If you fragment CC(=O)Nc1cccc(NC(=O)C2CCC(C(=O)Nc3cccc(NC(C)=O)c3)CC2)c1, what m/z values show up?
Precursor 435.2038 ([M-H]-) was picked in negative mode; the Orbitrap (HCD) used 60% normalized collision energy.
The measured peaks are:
- short (below 5%): 66.0343 / 196.0251 / 215.1167 / 221.0374 / 225.1022 / 243.1126
- medium (5-30%): 109.0649 / 125.0709 / 133.0397 / 175.0499 / 195.0217 / 285.1228
- tall (above 30% of base peak): 107.0606 / 149.0708
